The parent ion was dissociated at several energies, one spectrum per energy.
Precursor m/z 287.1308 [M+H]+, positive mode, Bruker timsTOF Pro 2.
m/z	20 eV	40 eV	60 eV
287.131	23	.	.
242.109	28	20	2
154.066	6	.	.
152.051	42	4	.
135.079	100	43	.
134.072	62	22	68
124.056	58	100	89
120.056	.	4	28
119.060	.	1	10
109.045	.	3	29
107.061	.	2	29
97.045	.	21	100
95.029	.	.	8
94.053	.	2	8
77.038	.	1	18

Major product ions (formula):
242.109 C14H13FN3+; 152.051 C8H7FNO+; 134.072 C7H8N3+; 124.056 C7H7FN+; 120.056 C6H6N3+; 119.060 C7H7N2+; 109.045 C7H6F+; 107.061 C6H7N2+
Top-ranked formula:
C15H15FN4O
Translate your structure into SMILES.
c1cc(F)ccc1C(C(N)=O)N1CCc2cncnc2C1
